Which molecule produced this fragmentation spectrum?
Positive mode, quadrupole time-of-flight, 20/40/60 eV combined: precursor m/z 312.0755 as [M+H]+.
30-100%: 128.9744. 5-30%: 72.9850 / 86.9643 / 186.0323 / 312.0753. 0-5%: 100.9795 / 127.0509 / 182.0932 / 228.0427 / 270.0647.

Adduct [M+H]+ -> M = 312.0755 - 1.0073 = 311.0682 Da
61 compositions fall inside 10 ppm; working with C13H14ClN3O4 (+3.0 ppm; RDBE 8).
Diagnostic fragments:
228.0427 C10H11ClNO3+, loss of C3H4N2O
186.0323 C8H9ClNO2+, loss of C5H6N2O2
182.0932 C8H12N3O2+, loss of C5H3ClO2
128.9744 C5H2ClO2+, loss of C8H13N3O2
72.9850 C3H2Cl+, loss of C10H13N3O4
Cleaved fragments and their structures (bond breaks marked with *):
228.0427 *C1CN(C(=O)c2ccoc2Cl)CC(C)O1
186.0323 *C(C)CN(*)C(=O)c1ccoc1Cl
182.0932 *N1CC(C)OC(c2nnc(C)o2)C1
128.9744 *C(=O)c1ccoc1Cl
Match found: C13H14ClN3O4 / Cc1nnc(C2CN(C(=O)c3ccoc3Cl)CC(C)O2)o1
